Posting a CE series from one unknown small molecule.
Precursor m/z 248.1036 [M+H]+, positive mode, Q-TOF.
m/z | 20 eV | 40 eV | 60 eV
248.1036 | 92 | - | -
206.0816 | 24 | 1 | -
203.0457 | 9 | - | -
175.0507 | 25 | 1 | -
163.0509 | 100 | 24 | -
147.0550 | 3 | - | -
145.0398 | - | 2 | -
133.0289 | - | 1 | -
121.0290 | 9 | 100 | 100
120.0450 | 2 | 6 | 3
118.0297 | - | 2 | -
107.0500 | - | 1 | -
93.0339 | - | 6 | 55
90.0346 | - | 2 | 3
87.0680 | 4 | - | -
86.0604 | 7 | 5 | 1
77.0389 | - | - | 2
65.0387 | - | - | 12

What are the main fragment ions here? 175.0507 C9H7N2O2+, 163.0509 C8H7N2O2+, 93.0339 C6H5O+, 65.0387 C5H5+
Identify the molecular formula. C12H13N3O3
Give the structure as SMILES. CCNC(=O)COc1ccc(-c2nnco2)cc1
